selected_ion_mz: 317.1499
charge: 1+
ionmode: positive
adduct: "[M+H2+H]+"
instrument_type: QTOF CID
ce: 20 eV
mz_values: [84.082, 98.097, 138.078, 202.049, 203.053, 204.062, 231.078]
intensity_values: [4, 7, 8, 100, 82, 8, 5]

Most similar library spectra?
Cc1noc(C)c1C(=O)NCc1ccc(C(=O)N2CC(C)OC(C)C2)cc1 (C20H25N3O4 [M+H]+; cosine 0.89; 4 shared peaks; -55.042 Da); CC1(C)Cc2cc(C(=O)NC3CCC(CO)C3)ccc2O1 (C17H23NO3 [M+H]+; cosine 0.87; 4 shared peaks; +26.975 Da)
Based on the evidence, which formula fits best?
C17H18N2O4
Can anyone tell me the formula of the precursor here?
C17H21N2O4+
Give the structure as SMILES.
COc1ccc(-c2ocnc2C(=O)N2CC(O)C3(CC3)C2)cc1
